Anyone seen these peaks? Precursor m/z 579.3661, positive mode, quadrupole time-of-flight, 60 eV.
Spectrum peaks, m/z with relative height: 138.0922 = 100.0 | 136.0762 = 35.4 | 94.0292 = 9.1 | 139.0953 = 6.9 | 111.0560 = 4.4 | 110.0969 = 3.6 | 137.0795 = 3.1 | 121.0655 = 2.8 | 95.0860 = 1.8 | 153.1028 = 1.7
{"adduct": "[2M+H]+", "formula": "C16H23N3O2", "rdbe": "7", "groups": "amide, lactam", "smiles": "c1ccn(C(C)C)c1C(=O)NC12CCCCC1NC(=O)C2"}
